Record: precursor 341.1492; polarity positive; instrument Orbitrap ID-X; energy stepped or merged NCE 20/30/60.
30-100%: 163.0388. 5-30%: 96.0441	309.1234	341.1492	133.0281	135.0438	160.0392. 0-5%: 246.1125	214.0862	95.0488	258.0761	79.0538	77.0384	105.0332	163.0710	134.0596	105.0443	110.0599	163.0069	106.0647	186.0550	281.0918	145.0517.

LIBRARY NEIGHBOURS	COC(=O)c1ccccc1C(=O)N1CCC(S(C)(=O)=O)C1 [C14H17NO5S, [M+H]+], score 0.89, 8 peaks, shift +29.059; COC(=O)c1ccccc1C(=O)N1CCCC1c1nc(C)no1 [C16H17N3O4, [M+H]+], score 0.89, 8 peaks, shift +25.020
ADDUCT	[M+H]+
NEUTRAL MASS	340.1423
FORMULA	C19H20N2O4
FRAGMENTS	309.1234 C18H17N2O3+; 163.0388 C9H7O3+; 96.0441 C5H6NO+
RDBE	11
GROUPS	ester; amide; methoxy; benzene ring; pyridine; piperidine
SMILES	COC(=O)c1ccccc1C(=O)N1CCC(Oc2cccnc2)CC1
